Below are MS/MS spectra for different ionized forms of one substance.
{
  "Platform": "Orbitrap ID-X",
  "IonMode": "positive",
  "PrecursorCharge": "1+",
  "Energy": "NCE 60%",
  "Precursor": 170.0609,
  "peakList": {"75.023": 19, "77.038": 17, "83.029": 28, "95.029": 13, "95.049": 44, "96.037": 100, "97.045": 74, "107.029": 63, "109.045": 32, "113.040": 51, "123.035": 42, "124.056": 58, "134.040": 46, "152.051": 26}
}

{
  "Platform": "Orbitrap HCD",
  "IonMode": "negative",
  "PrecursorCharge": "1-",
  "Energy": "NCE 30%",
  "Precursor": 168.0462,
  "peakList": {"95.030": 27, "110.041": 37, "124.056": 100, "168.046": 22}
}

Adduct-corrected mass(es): 169.0536 from 170.0609 as [M+H]+; 169.0535 from 168.0462 as [M-H]-.
Provide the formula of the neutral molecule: C8H8FNO2
Major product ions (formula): from the [M+H]+ precursor, 124.056 C7H7FN+; 113.040 C6H6FO+; 107.029 C7H4F+; 97.045 C6H6F+; 96.037 C6H5F+
Give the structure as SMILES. CNc1ccc(F)cc1C(=O)O
Name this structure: 5-fluoro-2-(methylamino)benzoic acid
